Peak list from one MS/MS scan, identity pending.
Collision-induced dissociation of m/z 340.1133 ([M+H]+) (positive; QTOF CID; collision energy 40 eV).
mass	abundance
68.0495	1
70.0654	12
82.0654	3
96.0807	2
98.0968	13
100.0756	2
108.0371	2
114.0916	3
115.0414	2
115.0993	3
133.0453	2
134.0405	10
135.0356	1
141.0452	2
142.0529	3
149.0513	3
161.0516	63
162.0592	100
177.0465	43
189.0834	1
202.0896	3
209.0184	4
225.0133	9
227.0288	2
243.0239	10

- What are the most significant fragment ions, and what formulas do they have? 225.0133 C9H6FN2O2S+, 162.0592 C6H12NO2S+, 161.0516 C9H6FN2+, 98.0968 C6H12N+, 70.0654 C4H8N+
- Which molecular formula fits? C15H18FN3O3S
- What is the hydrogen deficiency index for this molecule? 8
- Compound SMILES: CC1CN(S(=O)(=O)c2ccc(-n3cccn3)c(F)c2)CC(C)O1
